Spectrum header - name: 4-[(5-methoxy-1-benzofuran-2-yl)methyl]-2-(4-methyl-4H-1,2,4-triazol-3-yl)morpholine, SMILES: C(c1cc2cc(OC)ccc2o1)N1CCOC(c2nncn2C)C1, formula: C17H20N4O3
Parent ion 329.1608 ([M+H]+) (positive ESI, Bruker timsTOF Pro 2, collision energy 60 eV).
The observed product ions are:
(77.039, 4%) | (89.039, 8%) | (90.047, 5%) | (103.055, 4%) | (118.042, 100%) | (131.050, 4%) | (146.037, 42%) | (161.060, 67%).
Ion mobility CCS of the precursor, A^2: 177.2
